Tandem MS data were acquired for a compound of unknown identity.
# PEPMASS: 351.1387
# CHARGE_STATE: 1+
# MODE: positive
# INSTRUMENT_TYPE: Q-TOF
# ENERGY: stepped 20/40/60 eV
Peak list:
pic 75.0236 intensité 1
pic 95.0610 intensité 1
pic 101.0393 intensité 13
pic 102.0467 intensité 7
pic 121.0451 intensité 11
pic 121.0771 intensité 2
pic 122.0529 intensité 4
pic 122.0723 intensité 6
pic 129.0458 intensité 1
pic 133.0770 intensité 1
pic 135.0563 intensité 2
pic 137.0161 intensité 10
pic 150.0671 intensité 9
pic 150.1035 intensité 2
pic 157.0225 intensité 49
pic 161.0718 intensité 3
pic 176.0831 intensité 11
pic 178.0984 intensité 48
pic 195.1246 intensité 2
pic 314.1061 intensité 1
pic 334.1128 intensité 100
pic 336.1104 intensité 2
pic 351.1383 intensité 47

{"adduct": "[M+H]+", "neutral_mass": "350.1310", "precursor_ion": "C17H21ClFN4O+", "fragments": "334.1128 C17H18ClFN3O+; 161.0718 C9H9N2O+; 157.0225 C8H7ClF+; 122.0529 C8H7F+; 121.0451 C8H6F+", "neutral_losses": "H3N (ammonia) to 334.1128", "formula": "C17H20ClFN4O", "rdbe": "9", "groups": "amide, tertiary amine, benzene ring, piperidine, imidazole, aryl fluoride, aryl chloride", "smiles": "CC(c1cccc(Cl)c1F)N1CCC(c2nc(C(N)=O)c[nH]2)CC1"}
